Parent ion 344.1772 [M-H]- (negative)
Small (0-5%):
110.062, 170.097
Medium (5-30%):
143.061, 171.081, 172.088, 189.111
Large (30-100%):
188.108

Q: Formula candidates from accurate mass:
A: C22H23N3O (+1.1 ppm), C14H27F4N3S (-4.9 ppm), C15H28N3O4P (+7.9 ppm); 37 CHNOPSFCl formulas within 10 ppm
Q: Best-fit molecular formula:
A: C22H23N3O
Q: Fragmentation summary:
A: 188.108 C12H14NO-; 172.088 C10H10N3-; 171.081 C12H11O-
Q: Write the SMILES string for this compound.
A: O=C(NCc1ncc(-c2ccccc2)[nH]1)C1CCCC1c1ccccc1
Q: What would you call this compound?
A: 2-phenyl-N-[(5-phenyl-1H-imidazol-2-yl)methyl]cyclopentane-1-carboxamide
Q: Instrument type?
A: Bruker timsTOF Pro 2
Q: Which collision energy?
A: 40 eV
Q: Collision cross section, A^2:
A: 191.0
